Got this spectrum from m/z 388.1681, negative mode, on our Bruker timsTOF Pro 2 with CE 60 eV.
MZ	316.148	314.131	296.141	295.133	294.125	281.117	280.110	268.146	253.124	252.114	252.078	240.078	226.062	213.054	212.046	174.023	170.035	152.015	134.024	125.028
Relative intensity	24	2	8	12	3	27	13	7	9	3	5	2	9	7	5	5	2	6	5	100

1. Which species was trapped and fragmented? [M-H]-
2. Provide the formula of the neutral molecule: C20H24FN3O4
3. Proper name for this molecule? 2-[4-(3-cyclohexyl-1-methyl-1H-pyrazole-4-amido)-2-fluorophenoxy]propanoic acid
4. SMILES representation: CC(Oc1ccc(NC(=O)c2cn(C)nc2C2CCCCC2)cc1F)C(=O)O
